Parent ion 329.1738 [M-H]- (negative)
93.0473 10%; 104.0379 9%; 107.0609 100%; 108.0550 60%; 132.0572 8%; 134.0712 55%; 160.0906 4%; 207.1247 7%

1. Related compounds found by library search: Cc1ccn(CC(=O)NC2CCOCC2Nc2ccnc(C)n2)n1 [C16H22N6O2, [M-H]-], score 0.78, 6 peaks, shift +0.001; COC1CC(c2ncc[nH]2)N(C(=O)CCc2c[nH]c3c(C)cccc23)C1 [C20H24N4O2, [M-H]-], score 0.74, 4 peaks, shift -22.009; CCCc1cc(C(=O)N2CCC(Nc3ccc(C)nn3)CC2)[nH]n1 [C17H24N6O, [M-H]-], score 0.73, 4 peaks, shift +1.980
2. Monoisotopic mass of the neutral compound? 330.1804
3. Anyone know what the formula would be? C16H22N6O2
4. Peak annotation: 134.0712 C7H8N3-, 108.0550 C5H6N3-, 107.0609 C6H7N2-
5. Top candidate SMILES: Cc1nccc(NC2COCCC2NC(=O)Cn2cncc2C)n1
6. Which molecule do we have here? 2-(5-methyl-1H-imidazol-1-yl)-N-[(3S,4S)-3-[(2-methylpyrimidin-4-yl)amino]oxan-4-yl]acetamide
7. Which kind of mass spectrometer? Bruker timsTOF Pro 2
8. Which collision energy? 60 eV
9. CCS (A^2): 182.4
